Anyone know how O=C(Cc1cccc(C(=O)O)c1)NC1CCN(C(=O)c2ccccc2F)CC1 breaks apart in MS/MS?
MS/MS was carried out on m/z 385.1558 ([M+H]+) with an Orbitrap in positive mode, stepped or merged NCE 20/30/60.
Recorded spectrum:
# Strong (over 30%)
123.024 [C7H4FO+], 204.082 [C12H11FNO+]
# Medium (5 to 30%)
206.097 [C12H13FNO+], 367.145 [C21H20FN2O3+]
# Weak (up to 5%)
113.039, 135.044 [C8H7O2+], 223.124 [C12H16FN2O+]
